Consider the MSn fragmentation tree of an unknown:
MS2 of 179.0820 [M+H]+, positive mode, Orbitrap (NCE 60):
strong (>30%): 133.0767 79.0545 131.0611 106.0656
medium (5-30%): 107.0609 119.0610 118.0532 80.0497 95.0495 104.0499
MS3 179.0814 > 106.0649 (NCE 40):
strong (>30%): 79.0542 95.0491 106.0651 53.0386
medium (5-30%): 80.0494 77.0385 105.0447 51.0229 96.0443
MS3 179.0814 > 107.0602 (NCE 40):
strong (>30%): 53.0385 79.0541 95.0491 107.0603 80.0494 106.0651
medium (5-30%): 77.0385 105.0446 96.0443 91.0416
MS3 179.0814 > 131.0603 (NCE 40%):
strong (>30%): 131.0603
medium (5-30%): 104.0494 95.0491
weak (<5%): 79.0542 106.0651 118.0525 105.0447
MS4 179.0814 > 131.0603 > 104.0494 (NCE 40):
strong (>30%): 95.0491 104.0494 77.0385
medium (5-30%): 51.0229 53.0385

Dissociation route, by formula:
C9H11N2O2+ -(C2H3NO2)-> C7H8N+
C9H11N2O2+ -(C3H4O2)-> C6H7N2+
C9H11N2O2+ -(CH4O2)-> C8H7N2+ -(CHN)-> C7H6N+
Q: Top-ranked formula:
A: C9H10N2O2
Q: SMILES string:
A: O=C(O)C1CCc2ncncc2C1
